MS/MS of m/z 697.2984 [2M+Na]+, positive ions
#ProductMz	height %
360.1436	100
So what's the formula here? C18H19N5O2. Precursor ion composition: C36H38N10NaO4+. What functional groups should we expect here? amide; benzene ring; pyrazole. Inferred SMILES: C(C)c1ccccc1-n1cc(O)c(C(=O)N(C)Cc2cnccn2)n1. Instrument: Bruker timsTOF Pro 2. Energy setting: 40 eV. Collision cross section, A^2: 262.8.
